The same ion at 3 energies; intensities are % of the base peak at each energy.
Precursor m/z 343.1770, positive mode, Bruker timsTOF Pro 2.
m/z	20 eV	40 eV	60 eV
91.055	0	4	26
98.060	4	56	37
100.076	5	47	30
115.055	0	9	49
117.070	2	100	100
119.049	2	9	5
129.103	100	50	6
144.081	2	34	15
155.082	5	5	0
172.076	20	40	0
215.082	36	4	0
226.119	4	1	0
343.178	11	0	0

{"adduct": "[M+H]+", "formula": "C18H22N4O3", "name": "N3-methyl-N1-{[2-(4-methylphenyl)-1,3-oxazol-4-yl]methyl}pyrrolidine-1,3-dicarboxamide", "smiles": "c1cc(C)ccc1-c1nc(CNC(=O)N2CCC(C(=O)NC)C2)co1"}
